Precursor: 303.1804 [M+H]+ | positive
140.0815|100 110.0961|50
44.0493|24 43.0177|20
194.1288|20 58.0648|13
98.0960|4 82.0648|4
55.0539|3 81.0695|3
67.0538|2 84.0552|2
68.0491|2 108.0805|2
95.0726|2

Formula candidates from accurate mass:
C9H19FN10O (+1.3 ppm), C13H26ClF3N2 (-1.8 ppm), C16H22N4O2 (-3.8 ppm); 9 CHNOPSFCl formulas within 5 ppm
Which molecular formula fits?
C16H22N4O2
What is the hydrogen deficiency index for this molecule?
8
What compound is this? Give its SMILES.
c1ccc(OCC2CCCN(Cc3noc(C)n3)C2)nc1C
Which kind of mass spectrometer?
Orbitrap ID-X
Which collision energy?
NCE 60%
